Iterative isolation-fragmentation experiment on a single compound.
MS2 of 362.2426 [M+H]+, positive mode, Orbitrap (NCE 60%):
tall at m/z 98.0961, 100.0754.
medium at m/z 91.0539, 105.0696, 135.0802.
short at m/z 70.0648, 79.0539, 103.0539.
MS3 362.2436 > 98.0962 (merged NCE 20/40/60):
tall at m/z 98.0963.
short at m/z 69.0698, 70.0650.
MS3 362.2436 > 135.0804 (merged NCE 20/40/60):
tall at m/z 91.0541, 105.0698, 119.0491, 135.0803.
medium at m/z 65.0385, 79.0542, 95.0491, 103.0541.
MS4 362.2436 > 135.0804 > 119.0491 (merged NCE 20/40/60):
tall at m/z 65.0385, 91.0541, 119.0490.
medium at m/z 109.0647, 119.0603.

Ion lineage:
C20H32N3O3+ -(C14H20N2O3)-> C6H12N+
C20H32N3O3+ -(C11H21N3O2)-> C9H11O+ -(CH4)-> C8H7O+
formula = C20H31N3O3
smiles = COCc1ccc(CNC(=O)N2CCC(CN3CCOCC3)CC2)cc1
